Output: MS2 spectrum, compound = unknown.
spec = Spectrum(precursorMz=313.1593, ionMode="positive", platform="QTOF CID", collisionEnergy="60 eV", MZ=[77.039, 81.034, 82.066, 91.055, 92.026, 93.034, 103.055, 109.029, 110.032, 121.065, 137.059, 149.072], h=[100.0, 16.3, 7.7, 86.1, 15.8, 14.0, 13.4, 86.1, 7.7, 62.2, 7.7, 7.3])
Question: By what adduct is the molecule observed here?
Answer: [M+H]+
Question: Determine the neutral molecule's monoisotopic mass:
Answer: 312.1508
Question: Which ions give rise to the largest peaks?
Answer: 121.065 C8H9O+; 91.055 C7H7+; 77.039 C6H5+
Question: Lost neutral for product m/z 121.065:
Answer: C7H16N2O2S
Question: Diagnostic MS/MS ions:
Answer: 77.039 = phenyl
Question: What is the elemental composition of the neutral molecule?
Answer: C15H24N2O3S
Question: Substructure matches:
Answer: tertiary amine; sulfonamide; benzene ring; piperidine
Question: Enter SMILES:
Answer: CCOc1ccc(S(=O)(=O)N2CCCC(N(C)C)C2)cc1
Question: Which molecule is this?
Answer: 1-(4-ethoxybenzenesulfonyl)-N,N-dimethylpiperidin-3-amine
